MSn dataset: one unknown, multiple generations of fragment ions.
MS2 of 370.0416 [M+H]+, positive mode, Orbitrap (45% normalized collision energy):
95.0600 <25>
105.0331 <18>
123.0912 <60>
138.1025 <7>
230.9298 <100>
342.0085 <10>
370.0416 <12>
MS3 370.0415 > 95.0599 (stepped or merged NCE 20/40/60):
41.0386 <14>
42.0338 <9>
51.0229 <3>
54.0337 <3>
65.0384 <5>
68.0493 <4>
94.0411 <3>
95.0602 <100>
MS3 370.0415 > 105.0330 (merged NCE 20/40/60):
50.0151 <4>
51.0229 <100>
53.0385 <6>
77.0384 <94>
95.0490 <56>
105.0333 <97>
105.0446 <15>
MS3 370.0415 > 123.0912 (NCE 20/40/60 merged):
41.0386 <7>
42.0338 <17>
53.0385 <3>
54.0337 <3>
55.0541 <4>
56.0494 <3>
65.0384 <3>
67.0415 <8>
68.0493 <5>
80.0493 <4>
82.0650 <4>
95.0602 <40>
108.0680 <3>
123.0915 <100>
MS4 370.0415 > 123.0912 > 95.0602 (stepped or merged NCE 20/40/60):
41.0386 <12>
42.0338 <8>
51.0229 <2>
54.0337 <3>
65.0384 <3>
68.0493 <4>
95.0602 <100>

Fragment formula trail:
C14H17IN3O+ -(C9H10INO)-> C5H7N2+
C14H17IN3O+ -(C7H12IN3)-> C7H5O+
C14H17IN3O+ -(C7H6INO)-> C7H11N2+ -(C2H4)-> C5H7N2+
1. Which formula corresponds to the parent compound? C14H16IN3O
2. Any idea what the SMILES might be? CCn1nc(C)c(NC(=O)c2cccc(I)c2)c1C
